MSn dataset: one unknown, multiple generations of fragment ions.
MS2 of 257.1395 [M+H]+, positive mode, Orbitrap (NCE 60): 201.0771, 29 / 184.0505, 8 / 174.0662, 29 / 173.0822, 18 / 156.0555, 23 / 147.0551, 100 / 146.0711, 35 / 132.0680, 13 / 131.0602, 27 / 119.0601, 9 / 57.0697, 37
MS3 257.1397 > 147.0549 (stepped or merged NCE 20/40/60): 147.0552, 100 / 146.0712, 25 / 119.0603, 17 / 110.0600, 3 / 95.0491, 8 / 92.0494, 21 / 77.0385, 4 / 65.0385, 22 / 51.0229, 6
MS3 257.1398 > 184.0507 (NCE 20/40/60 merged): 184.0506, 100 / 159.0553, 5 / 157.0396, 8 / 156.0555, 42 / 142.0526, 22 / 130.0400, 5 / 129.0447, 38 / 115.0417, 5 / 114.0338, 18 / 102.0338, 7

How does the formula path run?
C14H17N4O+ -(C4H11N)-> C10H6N3O+
Q: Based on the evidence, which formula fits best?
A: C14H16N4O
Q: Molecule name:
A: 4-(1-tert-butyl-1H-pyrazol-4-yl)-2,3-dihydro-1H-1,3-benzodiazol-2-one
Q: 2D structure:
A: c1cc(-c2cnn(C(C)(C)C)c2)c2[nH]c(=O)[nH]c2c1
